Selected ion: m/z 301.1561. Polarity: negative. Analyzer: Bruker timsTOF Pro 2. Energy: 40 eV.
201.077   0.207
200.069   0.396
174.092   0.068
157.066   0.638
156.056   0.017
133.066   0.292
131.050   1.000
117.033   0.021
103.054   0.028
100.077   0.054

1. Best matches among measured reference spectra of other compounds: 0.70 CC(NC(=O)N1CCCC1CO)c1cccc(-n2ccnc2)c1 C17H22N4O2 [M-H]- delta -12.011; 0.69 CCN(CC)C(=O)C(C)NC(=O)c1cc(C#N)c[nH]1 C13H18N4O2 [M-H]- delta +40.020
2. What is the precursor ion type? [M-H]-
3. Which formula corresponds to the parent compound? C17H22N2O3
4. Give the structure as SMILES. Cc1c(C(C)NC(=O)N2CCCC2CO)oc2ccccc12
